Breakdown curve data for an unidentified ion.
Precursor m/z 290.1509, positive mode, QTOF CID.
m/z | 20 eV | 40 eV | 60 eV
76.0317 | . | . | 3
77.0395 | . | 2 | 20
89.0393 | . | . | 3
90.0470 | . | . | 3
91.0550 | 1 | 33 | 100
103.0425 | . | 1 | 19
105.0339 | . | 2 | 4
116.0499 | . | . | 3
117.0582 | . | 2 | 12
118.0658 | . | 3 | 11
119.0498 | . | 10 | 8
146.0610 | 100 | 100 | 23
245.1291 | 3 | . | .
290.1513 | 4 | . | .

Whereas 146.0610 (C9H8NO+) is the most intense fragment under gentle conditions, 91.0550 (C7H7+) prevails under harsh ones.
{"adduct": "[M+H]+", "fragments": "146.0610 C9H8NO+, 119.0498 C8H7O+, 118.0658 C8H8N+, 117.0582 C8H7N+, 103.0425 C7H5N+, 91.0550 C7H7+, 77.0395 C6H5+", "formula": "C15H19N3O3", "smiles": "COc1ccc(CN2CCOC(C)C2C(N)=O)cc1C#N"}
